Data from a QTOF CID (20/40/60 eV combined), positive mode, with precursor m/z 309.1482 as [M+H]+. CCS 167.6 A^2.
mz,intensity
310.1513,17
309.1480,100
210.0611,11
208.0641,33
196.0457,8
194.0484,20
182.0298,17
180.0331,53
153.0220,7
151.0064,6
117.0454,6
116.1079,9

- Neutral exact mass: 308.1404
- What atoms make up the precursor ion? C15H22ClN4O+
- Peak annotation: 208.0641 C10H11ClN3+; 194.0484 C9H9ClN3+; 180.0331 C8H7ClN3+
- The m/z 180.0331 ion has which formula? C8H7ClN3+
- Loss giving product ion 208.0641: C5H11NO
- Molecular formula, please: C15H21ClN4O
- How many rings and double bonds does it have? 7
- Does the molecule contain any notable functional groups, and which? alcohol, tertiary amine, aniline nitrogen, nitrile, pyridine, aryl chloride
- Which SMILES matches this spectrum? Cc1c(Cl)cnc(N2CCCN(C(C)CO)CC2)c1C#N
